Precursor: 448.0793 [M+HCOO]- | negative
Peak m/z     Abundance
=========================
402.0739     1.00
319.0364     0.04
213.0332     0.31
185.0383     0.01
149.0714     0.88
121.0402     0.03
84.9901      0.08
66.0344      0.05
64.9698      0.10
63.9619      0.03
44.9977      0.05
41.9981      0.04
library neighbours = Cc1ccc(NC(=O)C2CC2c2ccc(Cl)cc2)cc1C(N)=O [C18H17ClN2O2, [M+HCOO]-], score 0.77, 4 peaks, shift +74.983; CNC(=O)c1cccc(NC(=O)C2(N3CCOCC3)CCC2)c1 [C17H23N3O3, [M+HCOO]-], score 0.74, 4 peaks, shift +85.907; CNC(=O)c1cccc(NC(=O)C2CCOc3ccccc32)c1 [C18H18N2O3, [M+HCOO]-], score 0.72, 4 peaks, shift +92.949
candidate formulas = C16H16F3N3O4S (-0.7 ppm), C11H19F2N5O5S2 (+3.8 ppm), C12H19ClFN3O9 (+4.2 ppm); 103 CHNOPSFCl formulas within 5 ppm
formula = C16H16F3N3O4S
smiles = O=C1NCCCn2cc(S(=O)(=O)NCc3ccc(OC(F)(F)F)cc3)cc21
name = 1-OXO-N-{[4-(TRIFLUOROMETHOXY)PHENYL]METHYL}-1H,2H,3H,4H,5H-PYRROLO[1,2-A][1,4]DIAZEPINE-8-SULFONAMIDE
instrument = Orbitrap ID-X
collision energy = stepped or merged NCE 15/20/60
